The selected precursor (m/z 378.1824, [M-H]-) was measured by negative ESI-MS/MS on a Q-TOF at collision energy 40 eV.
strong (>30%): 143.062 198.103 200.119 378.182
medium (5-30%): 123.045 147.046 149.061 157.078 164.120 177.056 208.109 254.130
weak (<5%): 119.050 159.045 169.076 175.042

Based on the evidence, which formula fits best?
C22H25N3O3
Identify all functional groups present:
amide, alcohol, benzene ring, pyridine, piperidine
Identify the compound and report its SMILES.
CC(Oc1cccc(CO)c1)C(=O)N1CCC(c2c[nH]c3ncccc23)CC1
